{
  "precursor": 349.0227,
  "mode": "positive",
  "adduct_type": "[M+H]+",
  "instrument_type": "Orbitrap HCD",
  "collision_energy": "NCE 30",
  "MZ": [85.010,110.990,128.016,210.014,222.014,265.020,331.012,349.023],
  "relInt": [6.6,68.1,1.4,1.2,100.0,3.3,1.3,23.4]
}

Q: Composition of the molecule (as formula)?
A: C16H13ClN2OS2
Q: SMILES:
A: O=C(NCCc1csc(-c2ccc(Cl)cc2)n1)c1cccs1
